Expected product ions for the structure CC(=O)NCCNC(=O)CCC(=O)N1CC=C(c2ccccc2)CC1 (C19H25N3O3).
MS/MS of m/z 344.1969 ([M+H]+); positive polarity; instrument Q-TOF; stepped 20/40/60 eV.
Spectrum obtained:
(84.045,12)(C4H6NO+)  (86.060,40)(C4H8NO+)  (112.040,7)(C5H6NO2+)  (115.055,6)(C9H7+)  (125.071,2)(C6H9N2O+)  (126.055,11)(C6H8NO2+)  (127.055,7)(C10H7+)  (128.063,35)(C10H8+)  (141.070,2)(C11H9+)  (143.086,54)(C11H11+)  (160.112,6)(C11H14N+)  (185.093,34)(C8H13N2O3+)  (242.118,100)(C15H16NO2+)  (344.198,3)(C19H26N3O3+)
CCS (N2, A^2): 194.2
